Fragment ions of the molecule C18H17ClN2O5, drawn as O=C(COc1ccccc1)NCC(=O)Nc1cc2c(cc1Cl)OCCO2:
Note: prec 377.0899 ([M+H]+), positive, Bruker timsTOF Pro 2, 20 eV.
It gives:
164.071 (100, C9H10NO2+), 186.032 (88, C8H9ClNO2+), 192.066 (46, C10H10NO3+)
CCS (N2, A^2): 200.8
